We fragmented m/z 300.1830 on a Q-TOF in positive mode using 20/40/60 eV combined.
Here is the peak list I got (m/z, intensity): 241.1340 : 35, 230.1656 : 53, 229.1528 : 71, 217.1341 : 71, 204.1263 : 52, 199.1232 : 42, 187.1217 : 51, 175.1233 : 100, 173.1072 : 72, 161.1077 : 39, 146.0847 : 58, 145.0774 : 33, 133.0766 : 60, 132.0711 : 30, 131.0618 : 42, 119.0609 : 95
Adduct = [M+H]+
Formula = C16H21N5O
Smiles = CC(=O)N1CC(C)CN(Cc2cnnn2C)c2ccccc21
